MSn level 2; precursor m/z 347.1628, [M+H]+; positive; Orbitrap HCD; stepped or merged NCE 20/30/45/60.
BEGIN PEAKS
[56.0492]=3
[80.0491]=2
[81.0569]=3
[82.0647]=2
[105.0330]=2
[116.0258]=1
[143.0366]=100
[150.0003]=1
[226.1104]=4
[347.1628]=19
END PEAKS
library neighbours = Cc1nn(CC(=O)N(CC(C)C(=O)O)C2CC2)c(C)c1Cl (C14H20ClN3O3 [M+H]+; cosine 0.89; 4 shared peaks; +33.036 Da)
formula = C18H23ClN4O
precursor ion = C18H24ClN4O+
smiles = Cc1c(Cl)c(CN2CCC(NC(=O)c3ccccc3)CC2)nn1C
